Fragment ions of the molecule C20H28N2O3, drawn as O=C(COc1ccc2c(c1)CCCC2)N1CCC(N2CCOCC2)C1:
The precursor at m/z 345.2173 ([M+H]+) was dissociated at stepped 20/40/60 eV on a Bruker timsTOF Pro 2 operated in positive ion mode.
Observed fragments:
> 30 %: 345.218 [C20H29N2O3+]
5–30 %: 161.097 [C11H13O+]	317.186 [C18H25N2O3+]	126.092 [C7H12NO+]	258.150 [C16H20NO2+]	91.055 [C7H7+]	131.086 [C10H11+]
≤ 5 %: 129.104 [C6H13N2O+]	230.154 [C15H20NO+]	113.083 [C6H11NO+]	327.209 [C20H27N2O2+]	82.066 [C5H8N+]	140.107 [C8H14NO+]	111.069 [C6H9NO+]	86.061 [C4H8NO+]	155.120 [C8H15N2O+]
Ion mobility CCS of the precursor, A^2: 176.2
